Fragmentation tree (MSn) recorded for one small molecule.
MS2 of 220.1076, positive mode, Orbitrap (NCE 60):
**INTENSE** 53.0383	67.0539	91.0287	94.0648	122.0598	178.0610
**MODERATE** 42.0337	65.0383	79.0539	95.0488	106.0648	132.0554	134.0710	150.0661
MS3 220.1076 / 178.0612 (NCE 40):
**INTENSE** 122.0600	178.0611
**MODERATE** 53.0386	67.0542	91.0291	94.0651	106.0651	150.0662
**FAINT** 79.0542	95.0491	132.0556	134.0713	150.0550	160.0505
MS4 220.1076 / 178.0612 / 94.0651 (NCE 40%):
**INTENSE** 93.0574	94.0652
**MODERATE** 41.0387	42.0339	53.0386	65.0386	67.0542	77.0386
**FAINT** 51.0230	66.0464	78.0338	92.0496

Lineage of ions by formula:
C11H14N3O2+, minus C3H6 gives C8H8N3O2+
{"adduct": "[M+H]+", "formula": "C11H13N3O2", "smiles": "c12nc(C)cc(C(=O)O)c1cnn2C(C)C"}
